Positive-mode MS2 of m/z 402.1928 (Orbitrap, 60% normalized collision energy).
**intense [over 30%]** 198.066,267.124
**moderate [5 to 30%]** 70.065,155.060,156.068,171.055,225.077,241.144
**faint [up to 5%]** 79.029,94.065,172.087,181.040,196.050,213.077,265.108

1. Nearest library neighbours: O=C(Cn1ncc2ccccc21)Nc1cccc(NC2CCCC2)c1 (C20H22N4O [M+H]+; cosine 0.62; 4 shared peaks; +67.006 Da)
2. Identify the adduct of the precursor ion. [M+H]+
3. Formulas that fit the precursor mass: C23H23N5O2 (+0.9 ppm), C13H32N5O5PS (-1.6 ppm), C20H29F2NO3S (+4.7 ppm); 42 CHNOPSFCl formulas within 5 ppm
4. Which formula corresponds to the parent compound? C23H23N5O2
5. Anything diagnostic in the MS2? 70.065 = pyrrolinium (proline/pyrrolidine immonium)
6. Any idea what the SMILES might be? CC(=O)c1cccc(NC(=O)Nc2cccc(-c3ccc(N4CCCC4)nn3)c2)c1
7. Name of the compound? 3-(3-ACETYLPHENYL)-1-{3-[6-(PYRROLIDIN-1-YL)PYRIDAZIN-3-YL]PHENYL}UREA
